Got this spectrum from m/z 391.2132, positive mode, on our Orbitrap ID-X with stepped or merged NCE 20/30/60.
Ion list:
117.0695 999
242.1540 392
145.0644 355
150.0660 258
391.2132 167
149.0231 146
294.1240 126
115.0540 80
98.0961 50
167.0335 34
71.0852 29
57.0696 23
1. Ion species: [M+H]+
2. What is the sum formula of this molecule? C23H26N4O2
3. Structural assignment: C(=O)(N1CCC(COc2ccc3nc(C)cn3n2)CC1)C1(c2ccccc2)CC1
